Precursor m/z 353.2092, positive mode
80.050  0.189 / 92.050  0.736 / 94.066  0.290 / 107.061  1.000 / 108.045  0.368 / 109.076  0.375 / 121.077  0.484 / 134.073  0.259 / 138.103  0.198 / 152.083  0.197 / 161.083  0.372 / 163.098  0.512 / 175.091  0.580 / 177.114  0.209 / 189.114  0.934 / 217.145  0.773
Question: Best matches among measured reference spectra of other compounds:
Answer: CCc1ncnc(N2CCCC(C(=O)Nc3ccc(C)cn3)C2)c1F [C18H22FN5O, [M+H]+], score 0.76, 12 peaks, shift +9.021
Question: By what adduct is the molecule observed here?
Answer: [M+H]+
Question: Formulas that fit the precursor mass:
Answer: C16H33FN2OS2 (+0.3 ppm), C19H24N6O (+2.2 ppm), C21H30F2S (-4.8 ppm); 36 CHNOPSFCl formulas within 10 ppm
Question: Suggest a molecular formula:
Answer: C19H24N6O
Question: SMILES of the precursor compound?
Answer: Cc1ccc(NC(=O)C2CCCN(c3cc(NC4CC4)ncn3)C2)nc1
Question: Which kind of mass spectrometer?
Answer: Bruker timsTOF Pro 2
Question: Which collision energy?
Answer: 60 eV
Question: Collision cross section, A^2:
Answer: 190.9
